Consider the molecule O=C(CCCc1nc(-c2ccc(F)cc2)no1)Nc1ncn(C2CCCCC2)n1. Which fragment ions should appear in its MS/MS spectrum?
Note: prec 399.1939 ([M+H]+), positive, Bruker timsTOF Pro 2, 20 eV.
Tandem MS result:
#m/z (Th) | Height | label
167.1296 | 211 | C8H15N4+
181.0723 | 28 | 
191.0623 | 117 | C10H8FN2O+
205.0777 | 142 | C11H10FN2O+
233.0726 | 997 | C12H10FN2O2+
317.1162 | 102 | C14H14FN6O2+
399.1945 | 999 | C20H24FN6O2+
CCS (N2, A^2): 189.5
